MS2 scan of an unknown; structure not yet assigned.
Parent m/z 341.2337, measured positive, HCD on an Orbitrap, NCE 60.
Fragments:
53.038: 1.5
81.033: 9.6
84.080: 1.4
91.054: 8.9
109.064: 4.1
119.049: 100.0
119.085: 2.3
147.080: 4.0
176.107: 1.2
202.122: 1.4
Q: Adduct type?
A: [M+H]+
Q: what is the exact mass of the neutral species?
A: 340.2263
Q: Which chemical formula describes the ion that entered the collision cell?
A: C20H29N4O+
Q: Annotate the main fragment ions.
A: 147.080 C10H11O+; 119.049 C8H7O+; 91.054 C7H7+; 81.033 C5H5O+
Q: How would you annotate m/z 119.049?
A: C8H7O+
Q: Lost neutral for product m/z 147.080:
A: C10H18N4
Q: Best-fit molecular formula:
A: C20H28N4O
Q: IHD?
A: 9
Q: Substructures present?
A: amide; tertiary amine; benzene ring; pyrazole
Q: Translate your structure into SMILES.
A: Cc1cc(C)n(CCN2CCCN(C(=O)c3ccccc3C)CC2)n1
